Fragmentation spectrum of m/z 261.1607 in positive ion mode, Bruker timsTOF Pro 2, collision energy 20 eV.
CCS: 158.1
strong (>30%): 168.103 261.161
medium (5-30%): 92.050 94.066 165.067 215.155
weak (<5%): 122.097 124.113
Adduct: [M+H]+
Neutral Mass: 260.1525
Candidate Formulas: C12H21FN2O3 (-0.8 ppm), C8H20N8S (+1.0 ppm), C13H25O3P (-2.7 ppm), C15H20N2O2 (+3.6 ppm), C10H21ClN6 (+6.9 ppm); 9 CHNOPSFCl formulas within 10 ppm
Formula: C15H20N2O2
Precursor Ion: C15H21N2O2+
Smiles: O=C(O)C1CC2CCCCC2N1Cc1cccnc1
